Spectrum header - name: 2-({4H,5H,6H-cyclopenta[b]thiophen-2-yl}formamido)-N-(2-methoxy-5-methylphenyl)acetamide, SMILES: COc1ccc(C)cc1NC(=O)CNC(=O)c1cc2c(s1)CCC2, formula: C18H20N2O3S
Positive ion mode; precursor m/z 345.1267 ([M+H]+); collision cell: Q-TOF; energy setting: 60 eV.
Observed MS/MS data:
strong (>30%): 151.0215 [C8H7OS+]
medium (5-30%): 79.0540 [C6H7+] 153.0188
weak (<5%): 77.0383 [C6H5+] 123.0278 [C7H7S+]
